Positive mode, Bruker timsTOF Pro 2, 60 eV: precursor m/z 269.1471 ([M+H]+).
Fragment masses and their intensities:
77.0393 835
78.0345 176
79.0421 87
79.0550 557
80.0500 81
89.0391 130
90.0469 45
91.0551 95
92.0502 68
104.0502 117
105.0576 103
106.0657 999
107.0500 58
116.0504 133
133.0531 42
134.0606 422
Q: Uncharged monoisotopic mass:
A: 268.1387
Q: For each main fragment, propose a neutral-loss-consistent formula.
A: 134.0606 C8H8NO+; 133.0531 C8H7NO+; 107.0500 C7H7O+; 106.0657 C7H8N+; 105.0576 C7H7N+; 90.0469 C7H6+; 89.0391 C7H5+
Q: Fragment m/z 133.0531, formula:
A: C8H7NO+
Q: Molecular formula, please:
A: C14H18F2N2O
Q: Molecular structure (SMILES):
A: CC(NCc1cccc(C(N)=O)c1)C1CC(F)(F)C1
